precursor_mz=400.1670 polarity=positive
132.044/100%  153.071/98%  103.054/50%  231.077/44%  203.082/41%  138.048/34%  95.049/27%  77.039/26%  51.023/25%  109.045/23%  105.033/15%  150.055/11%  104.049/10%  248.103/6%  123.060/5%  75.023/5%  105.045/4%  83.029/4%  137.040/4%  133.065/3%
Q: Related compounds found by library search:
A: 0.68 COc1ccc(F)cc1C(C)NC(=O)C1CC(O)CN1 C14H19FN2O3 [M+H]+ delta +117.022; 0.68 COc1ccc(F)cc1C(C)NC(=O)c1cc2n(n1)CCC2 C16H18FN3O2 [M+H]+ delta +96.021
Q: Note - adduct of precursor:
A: [M+H]+
Q: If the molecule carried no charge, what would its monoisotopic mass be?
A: 399.1594
Q: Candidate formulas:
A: C21H22FN3O4 (+0.7 ppm), C10H25ClF3N7O4 (-2.9 ppm), C16H32Cl2N3O2P (-3.0 ppm), C16H31ClFN3OS2 (+4.0 ppm); 57 CHNOPSFCl formulas within 5 ppm
Q: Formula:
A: C21H22FN3O4
Q: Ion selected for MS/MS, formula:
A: C21H23FN3O4+
Q: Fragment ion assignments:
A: 231.077 C12H11N2O3+, 203.082 C11H11N2O2+, 153.071 C9H10FO+, 132.044 C8H6NO+, 103.054 C8H7+
Q: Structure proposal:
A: CCn1c(=O)c2ccccc2n(CC(=O)NC(C)c2cc(F)ccc2OC)c1=O
Q: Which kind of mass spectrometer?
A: Orbitrap ID-X, MSn scans merged into one pseudo-MS2
Q: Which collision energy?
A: stepped or merged NCE 15/20/40/60
